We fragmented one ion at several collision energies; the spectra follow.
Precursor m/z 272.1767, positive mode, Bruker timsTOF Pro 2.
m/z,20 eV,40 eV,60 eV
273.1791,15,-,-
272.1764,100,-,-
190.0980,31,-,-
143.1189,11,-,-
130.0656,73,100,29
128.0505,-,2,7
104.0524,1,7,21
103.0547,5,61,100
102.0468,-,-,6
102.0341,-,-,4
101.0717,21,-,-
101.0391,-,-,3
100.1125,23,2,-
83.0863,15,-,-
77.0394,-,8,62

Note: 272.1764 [C16H22N3O+] is the top peak at low CE, replaced by 103.0547 [C8H7+] once the energy is high.
{"adduct": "[M+H]+", "formula": "C16H21N3O", "smiles": "C=CCC(CC)NC(=O)NC(C)c1cccc(C#N)c1"}
